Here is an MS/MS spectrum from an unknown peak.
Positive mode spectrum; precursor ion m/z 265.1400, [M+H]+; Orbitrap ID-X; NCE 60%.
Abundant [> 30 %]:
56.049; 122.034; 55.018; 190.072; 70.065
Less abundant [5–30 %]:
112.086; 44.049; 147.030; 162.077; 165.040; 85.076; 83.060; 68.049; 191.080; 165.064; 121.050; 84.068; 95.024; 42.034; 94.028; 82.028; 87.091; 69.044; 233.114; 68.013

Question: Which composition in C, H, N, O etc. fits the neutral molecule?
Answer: C11H16N6O2
Question: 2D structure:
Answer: n1c(N2CCNCC2)[nH]n2c(=O)cc(COC)nc12
